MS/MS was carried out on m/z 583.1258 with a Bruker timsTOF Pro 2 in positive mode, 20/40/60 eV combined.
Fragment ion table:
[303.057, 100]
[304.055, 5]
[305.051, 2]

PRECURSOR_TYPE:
[2M+Na]+
Deduce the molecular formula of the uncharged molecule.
C13H13FN2O2S
Main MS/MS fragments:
303.057 C13H13FN2NaO2S+
